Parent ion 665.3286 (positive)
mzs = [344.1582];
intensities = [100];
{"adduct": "[2M+Na]+", "formula": "C16H23N3O4", "fragments": "344.1582 C16H23N3NaO4+", "rdbe": "7", "instrument": "Bruker timsTOF Pro 2", "collision_energy": "20 eV", "ccs": "253.0"}
